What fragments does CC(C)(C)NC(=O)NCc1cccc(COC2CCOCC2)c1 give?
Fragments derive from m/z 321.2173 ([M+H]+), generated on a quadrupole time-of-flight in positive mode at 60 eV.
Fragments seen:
77.038 37 = C6H5+; 79.054 10 = C6H7+; 80.049 16 = C5H6N+; 91.054 52 = C7H7+; 93.070 24 = C7H9+; 103.054 25 = C8H7+; 105.070 12 = C8H9+; 117.057 7 = C8H7N+; 118.065 13 = C8H8N+; 119.073 25 = C8H9N+; 120.081 100 = C8H10N+; 146.060 39 = C9H8NO+
Collision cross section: 176.1
